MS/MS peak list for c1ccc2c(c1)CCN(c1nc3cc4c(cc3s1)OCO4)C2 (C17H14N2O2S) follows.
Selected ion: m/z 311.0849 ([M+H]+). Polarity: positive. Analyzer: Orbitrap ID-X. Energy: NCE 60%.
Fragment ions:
105.0696 14
115.0540 8
117.0697 16
150.0006 3
177.0116 4
179.0035 7
180.0113 18
193.0065 28
207.0223 100
219.0224 7
282.0587 6
311.0850 4
